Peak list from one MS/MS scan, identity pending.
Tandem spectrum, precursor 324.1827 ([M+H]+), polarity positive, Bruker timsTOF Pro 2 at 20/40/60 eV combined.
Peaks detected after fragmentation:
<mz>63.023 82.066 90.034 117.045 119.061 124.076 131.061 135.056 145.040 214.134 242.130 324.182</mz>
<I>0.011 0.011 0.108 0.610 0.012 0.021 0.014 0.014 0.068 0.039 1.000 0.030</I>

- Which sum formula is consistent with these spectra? C18H21N5O
- Groups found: amide; nitrile; pyridine; piperidine; pyrazole
- Can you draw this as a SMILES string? C1CCCN(C(=O)c2ccc(C#N)c(C)n2)C1Cn1cc(C)cn1
- Which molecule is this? 2-methyl-6-{2-[(4-methyl-1H-pyrazol-1-yl)methyl]piperidine-1-carbonyl}pyridine-3-carbonitrile
